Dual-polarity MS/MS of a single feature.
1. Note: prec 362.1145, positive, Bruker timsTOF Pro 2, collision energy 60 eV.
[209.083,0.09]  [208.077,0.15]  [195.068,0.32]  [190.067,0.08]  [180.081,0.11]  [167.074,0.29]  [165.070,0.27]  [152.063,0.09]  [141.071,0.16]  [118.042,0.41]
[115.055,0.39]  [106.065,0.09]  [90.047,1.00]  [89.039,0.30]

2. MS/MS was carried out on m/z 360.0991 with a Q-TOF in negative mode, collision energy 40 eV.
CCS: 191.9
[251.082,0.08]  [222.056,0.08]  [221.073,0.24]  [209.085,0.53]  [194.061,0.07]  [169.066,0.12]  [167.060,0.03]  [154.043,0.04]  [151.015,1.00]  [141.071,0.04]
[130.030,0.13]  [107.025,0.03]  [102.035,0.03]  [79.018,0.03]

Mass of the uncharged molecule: 361.1072 from 362.1145 as [M+H]+; 361.1064 from 360.0991 as [M-H]-.
1. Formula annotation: C20H15N3O4
2. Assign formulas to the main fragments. from the [M+H]+ precursor, 208.077 C14H10NO+; 195.068 C13H9NO+; 167.074 C12H9N+; 90.047 C7H6+; 89.039 C7H5+
3. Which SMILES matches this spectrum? O=C(Nc1ccccc1)c1cccc(Cn2nc(-c3ccco3)oc2=O)c1
